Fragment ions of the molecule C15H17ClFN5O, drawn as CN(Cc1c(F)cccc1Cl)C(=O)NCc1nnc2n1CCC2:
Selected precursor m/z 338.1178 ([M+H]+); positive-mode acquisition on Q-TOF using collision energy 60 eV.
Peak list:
93.058 = 5; 94.065 = 3; 107.029 = 8; 108.037 = 4; 116.991 = 3; 122.072 = 97; 143.006 = 100; 165.078 = 19
